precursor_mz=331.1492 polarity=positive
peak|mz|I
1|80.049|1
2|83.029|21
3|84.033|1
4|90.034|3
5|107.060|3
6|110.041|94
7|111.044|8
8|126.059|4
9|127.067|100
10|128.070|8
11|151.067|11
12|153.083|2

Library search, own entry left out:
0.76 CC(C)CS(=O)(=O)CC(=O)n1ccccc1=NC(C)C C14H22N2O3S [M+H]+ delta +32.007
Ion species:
[M+H]+
Formula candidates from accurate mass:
C15H23FN2O3S (+1.8 ppm), C8H20F2N8O2S (+6.4 ppm), C17H21F3O3 (-7.1 ppm), C9H24Cl2N8O (-9.4 ppm), C12H19FN6O4 (-9.9 ppm); 59 CHNOPSFCl formulas within 10 ppm
Molecular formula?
C15H23FN2O3S
What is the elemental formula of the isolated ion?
C15H24FN2O3S+
Which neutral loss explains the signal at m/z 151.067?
C7H16O3S
What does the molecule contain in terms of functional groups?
amide; sulfone; aniline nitrogen; benzene ring; aryl fluoride
Putative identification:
N-{4-fluoro-2-[(propan-2-yl)amino]phenyl}-2-(2-methylpropane-2-sulfonyl)acetamide
SMILES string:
CC(C)Nc1cc(F)ccc1NC(=O)CS(=O)(=O)C(C)(C)C
Instrument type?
Bruker timsTOF Pro 2
Which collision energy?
60 eV
Collision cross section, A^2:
174.1
